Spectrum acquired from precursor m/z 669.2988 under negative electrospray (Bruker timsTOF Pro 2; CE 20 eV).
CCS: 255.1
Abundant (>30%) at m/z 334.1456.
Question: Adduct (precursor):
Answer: [2M-H]-
Question: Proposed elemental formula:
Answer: C18H22FNO4
Question: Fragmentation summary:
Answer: 334.1456 C18H21FNO4-
